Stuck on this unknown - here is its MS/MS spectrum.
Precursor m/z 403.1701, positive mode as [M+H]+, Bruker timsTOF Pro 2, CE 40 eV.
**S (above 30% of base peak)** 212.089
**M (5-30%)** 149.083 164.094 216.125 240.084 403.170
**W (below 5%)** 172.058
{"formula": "C19H20F2N6O2", "smiles": "CCc1cc(NC2CCCN(c3ccc(OC(F)F)cc3)C2=O)n2ncnc2n1", "name": "1-[4-(difluoromethoxy)phenyl]-3-({5-ethyl-[1,2,4]triazolo[1,5-a]pyrimidin-7-yl}amino)piperidin-2-one"}
